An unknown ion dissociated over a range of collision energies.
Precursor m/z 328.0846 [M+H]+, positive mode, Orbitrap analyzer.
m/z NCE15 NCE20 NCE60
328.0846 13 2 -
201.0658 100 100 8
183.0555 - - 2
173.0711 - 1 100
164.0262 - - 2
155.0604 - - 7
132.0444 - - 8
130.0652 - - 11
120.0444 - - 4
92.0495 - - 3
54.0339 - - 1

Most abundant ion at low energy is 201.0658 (C11H9N2O2+); at high energy it is 173.0711 (C10H9N2O+).
formula: C17H14ClN3O2
smiles: O=C(CCc1nc(=O)c2ccccc2[nH]1)Nc1cccc(Cl)c1
